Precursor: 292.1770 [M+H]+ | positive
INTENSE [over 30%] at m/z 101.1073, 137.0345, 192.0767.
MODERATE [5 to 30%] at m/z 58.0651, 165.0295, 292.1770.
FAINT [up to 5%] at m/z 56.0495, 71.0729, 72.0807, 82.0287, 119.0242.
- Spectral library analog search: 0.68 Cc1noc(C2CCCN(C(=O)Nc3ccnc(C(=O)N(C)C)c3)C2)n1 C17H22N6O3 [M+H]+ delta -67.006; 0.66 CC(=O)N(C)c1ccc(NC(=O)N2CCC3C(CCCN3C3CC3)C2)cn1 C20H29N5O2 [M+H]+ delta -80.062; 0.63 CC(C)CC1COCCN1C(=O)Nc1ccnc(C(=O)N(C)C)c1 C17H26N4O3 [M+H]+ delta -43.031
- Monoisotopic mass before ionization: 291.1695
- Molecular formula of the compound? C14H21N5O2
- For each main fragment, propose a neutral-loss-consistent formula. 192.0767 C9H10N3O2+, 101.1073 C5H13N2+, 58.0651 C3H8N+
- Putative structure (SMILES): CN(C)C(=O)c1cc(NC(=O)N2CC(N(C)C)C2)ccn1
- MS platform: Orbitrap ID-X
- CE: stepped or merged NCE 15/20/60
